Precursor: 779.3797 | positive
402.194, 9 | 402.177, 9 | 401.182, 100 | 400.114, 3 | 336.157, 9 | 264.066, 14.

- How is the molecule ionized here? [2M+Na]+
- neutral_monoisotopic_mass: 378.1943
- Deduce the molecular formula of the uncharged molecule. C23H26N2O3
- Any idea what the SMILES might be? CC(C)c1ccc2c(c1)C1(CCO2)CC1C(=O)NCc1ccc(C(N)=O)cc1
- Which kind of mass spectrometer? Bruker timsTOF Pro 2
- Which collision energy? 40 eV
- CCS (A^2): 272.9
